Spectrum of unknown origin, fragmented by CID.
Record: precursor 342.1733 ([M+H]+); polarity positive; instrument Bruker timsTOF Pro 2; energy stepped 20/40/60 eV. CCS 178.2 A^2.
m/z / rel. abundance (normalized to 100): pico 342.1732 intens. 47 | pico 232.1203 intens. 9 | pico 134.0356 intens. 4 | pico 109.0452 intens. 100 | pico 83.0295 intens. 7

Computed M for [M+H]+: 342.1733 - 1.0073 = 341.1660
Mass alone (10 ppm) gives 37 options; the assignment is C18H20FN5O, error +2.4 ppm, RDBE 11.
Annotated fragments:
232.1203 C11H14N5O+, loss of C7H7F
134.0356 C6H4N3O+, loss of C12H17FN2
109.0452 C7H6F+, loss of C11H15N5O; fluorobenzyl
Q: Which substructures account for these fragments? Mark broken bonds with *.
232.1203 *N1CCCN(C(=O)c2cnn(C)c2C#N)CC1
134.0356 *C(=O)c1cnn(C)c1C#N
109.0452 *Cc1ccc(F)cc1
Assigned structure Cn1ncc(C(=O)N2CCCN(Cc3ccc(F)cc3)CC2)c1C#N; molecular formula C18H20FN5O.
